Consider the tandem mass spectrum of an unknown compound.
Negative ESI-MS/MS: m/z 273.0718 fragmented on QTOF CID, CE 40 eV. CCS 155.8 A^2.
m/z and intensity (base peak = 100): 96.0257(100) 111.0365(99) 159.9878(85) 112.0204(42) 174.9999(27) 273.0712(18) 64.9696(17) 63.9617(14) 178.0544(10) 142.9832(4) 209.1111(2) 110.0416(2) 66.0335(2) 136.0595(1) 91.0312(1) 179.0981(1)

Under [M-H]-, neutral M equals 273.0718 + 1.0073 = 274.0791 Da.
Formula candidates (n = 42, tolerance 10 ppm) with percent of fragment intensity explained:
C11H15FN2O3S +1.2 ppm, 99%
C11H13ClF2N4 -2.2 ppm, 81%
C14H14N2O2S +5.4 ppm, 92%
Result: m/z 174.9999 explained (C5H4FN2O2S-, C11H15FN2O3S); not explained (C14H14N2O2S).
Preferred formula C11H15FN2O3S -- +1.2 ppm, RDBE 5, strongest fragment support.
Key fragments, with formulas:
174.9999 C5H4FN2O2S-, loss of C6H10O
159.9878 C5H3FNO2S-, loss of C6H11NO
96.0257 C5H3FN-, loss of C6H11NO3S
64.9696 HO2S-, loss of C11H13FN2O
63.9617 O2S-, loss of C11H14FN2O
Putative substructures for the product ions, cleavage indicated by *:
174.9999 *NS(=O)(=O)c1cncc(F)c1
159.9878 *S(=O)(=O)c1cncc(F)c1
96.0257 *c1cncc(F)c1
Note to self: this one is CC(NS(=O)(=O)c1cncc(F)c1)C1CCCO1, C11H15FN2O3S.
